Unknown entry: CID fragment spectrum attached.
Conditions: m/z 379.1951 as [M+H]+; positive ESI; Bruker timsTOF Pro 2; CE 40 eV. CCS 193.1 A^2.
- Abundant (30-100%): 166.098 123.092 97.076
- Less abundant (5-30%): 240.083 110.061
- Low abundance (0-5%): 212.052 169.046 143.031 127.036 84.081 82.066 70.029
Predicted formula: C19H24F2N4O2. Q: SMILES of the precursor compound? Cc1c(C(C)NC(=O)N2CCC(Oc3ccc(F)cc3F)CC2)cnn1C.
